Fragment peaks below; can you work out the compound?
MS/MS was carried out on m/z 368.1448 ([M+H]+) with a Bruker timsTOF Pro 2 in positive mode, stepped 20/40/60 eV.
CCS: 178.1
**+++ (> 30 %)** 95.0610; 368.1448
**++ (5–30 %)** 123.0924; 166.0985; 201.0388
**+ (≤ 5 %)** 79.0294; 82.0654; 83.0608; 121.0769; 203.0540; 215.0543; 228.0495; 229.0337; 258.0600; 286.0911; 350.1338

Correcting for [M+H]+, the parent compound comes out at 368.1448 - 1.0073 = 367.1375 Da.
86 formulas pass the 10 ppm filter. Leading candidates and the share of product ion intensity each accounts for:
C16H21N3O7 -1.2 ppm, 100%
C11H22ClN7O5 +1.2 ppm, 100%
C10H22N7O6P +1.6 ppm, 100%
C15H16F3N7O +1.9 ppm, 100%
C17H17N7O3 -4.8 ppm, 100%
Coverage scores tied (C15H16F3N7O, C16H21N3O7); formula set to C15H16F3N7O (+1.9 ppm, RDBE 10).
Consistent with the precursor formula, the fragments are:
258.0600 C9H7F3N5O+, loss of C6H10N2
229.0337 C8H4F3N4O+, loss of C7H13N3
201.0388 C7H4F3N4+, loss of C8H13N3O
166.0985 C8H12N3O+, loss of C7H5F3N4
Here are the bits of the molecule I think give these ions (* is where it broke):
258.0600 *CNC(=O)c1cc(C)nc2nc(C(F)(F)F)nn12
229.0337 *C(=O)c1cc(C)nc2nc(C(F)(F)F)nn12
201.0388 *c1cc(C)nc2nc(C(F)(F)F)nn12
166.0985 *C(=O)NCCCc1cnn(C)c1
Answer: C15H16F3N7O, Cc1cc(C(=O)NCCCc2cnn(C)c2)n2nc(C(F)(F)F)nc2n1
